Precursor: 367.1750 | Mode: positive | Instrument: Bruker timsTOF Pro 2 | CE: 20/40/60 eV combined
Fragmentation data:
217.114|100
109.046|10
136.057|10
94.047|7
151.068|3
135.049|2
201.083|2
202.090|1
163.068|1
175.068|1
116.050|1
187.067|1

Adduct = [M+H]+
Neutral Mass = 366.1667
Precursor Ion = C18H22F3N4O+
Fragments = 151.068 C5H9F2N2O+; 136.057 C5H8F2NO+; 94.047 C3H6F2N+
Formula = C18H21F3N4O
Rdbe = 9
Groups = amide, tertiary amine, benzene ring, imidazole, aryl fluoride
Smiles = CC1(C)CN(CC(=O)NCC(F)F)C1c1nccn1-c1ccc(F)cc1
